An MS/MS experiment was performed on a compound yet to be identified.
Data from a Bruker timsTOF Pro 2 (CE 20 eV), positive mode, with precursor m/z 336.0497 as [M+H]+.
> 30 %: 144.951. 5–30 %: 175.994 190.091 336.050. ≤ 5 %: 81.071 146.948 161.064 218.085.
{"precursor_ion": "C13H19ClNO3S2+", "fragments": "218.085 C9H16NO3S+, 190.091 C8H16NO2S+, 175.994 C6H7ClNOS+, 144.951 C5H2ClOS+", "formula": "C13H18ClNO3S2", "groups": "amide; thiophene; aryl chloride", "smiles": "CN(C(=O)c1ccc(Cl)s1)C1CCCCC1S(C)(=O)=O"}
